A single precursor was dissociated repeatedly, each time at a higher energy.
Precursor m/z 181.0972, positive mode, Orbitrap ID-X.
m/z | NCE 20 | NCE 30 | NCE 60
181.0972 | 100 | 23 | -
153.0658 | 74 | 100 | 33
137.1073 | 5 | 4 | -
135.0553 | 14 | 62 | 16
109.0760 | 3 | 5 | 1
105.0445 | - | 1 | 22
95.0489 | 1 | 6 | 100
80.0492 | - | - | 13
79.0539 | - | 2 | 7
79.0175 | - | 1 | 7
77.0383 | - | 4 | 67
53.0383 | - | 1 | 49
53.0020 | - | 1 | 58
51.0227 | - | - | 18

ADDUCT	[M+H]+
FRAGMENTS	153.0658 C7H9N2O2+, 135.0553 C7H7N2O+, 105.0445 C6H5N2+, 80.0492 C5H6N+
FORMULA	C9H12N2O2
SMILES	CCn1nc(C2CC2)cc1C(=O)O
NAME	3-cyclopropyl-1-ethyl-1H-pyrazole-5-carboxylic acid
